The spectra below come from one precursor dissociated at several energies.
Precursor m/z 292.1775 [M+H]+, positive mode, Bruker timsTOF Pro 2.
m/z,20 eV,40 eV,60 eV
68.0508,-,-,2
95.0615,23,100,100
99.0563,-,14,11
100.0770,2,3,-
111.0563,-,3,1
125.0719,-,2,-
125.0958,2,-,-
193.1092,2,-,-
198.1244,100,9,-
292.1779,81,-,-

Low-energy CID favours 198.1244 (C9H16N3O2+), whereas high-energy CID favours 95.0615 (C5H7N2+).
Q: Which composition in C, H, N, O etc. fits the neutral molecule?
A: C14H21N5O2
Q: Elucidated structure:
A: Cc1c[nH]nc1CN(C)C1COCC1Oc1cnn(C)c1
